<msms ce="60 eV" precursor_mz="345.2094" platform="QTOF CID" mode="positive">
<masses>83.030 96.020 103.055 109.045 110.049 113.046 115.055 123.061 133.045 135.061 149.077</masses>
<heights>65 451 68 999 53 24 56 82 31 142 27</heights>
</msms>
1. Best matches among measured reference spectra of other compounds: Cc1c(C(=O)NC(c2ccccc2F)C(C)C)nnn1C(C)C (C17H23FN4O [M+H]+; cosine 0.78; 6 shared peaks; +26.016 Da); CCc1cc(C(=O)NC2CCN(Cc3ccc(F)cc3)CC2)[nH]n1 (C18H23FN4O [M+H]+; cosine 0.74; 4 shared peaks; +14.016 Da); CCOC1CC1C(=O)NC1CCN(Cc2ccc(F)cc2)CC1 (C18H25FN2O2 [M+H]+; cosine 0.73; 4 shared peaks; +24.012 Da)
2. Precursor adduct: [M+H]+
3. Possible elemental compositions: C19H25FN4O (+2.6 ppm), C18H30ClFN2O (-2.7 ppm), C15H31ClF2N2O2 (-6.1 ppm); 31 CHNOPSFCl formulas within 10 ppm
4. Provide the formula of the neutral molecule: C19H25FN4O
5. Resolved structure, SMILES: C1CN(C(=O)c2ncn(C(C)(C)C)n2)C(C)(Cc2ccc(F)cc2)C1
